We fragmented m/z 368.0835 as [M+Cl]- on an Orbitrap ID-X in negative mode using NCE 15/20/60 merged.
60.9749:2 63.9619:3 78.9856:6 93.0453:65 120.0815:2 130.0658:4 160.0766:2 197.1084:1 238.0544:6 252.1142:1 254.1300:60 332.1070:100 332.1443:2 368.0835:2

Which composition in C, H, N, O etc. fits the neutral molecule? C16H19N3O3S
Inferred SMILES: Cc1ccc(C)c(N(CC(=O)Nc2cccnc2)S(C)(=O)=O)c1
